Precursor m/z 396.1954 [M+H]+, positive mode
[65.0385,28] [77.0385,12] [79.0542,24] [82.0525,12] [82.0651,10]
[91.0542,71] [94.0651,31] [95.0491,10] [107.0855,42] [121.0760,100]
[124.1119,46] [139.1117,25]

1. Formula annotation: C19H29N3O4S
2. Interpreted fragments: 124.1119 C8H14N+; 121.0760 C7H9N2+; 91.0542 C7H7+
3. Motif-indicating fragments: 77.0385 = phenyl
4. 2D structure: CCS(=O)(=O)Nc1ccc(NC(=O)NC2C(C)C(OC)C23CCC3)cc1C
5. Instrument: Orbitrap ID-X, MSn scans merged into one pseudo-MS2
6. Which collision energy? stepped or merged NCE 20/30/40/60
